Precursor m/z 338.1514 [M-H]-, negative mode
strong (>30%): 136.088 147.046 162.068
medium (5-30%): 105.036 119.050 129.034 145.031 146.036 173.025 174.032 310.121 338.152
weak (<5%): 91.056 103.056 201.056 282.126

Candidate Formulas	C19H21N3O3 (+1.1 ppm), C12H27ClN5O2P (-1.2 ppm), C11H22F5N3O3 (+1.6 ppm), C14H21F4N3O2 (+5.0 ppm); 45 CHNOPSFCl formulas within 10 ppm
Formula	C19H21N3O3
Smiles	Cc1c(C2CC2)n[nH]c1NC(=O)C1CC1c1ccc2c(c1)OCCO2
Instrument	Bruker timsTOF Pro 2
Collision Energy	40 eV
Ccs	196.8
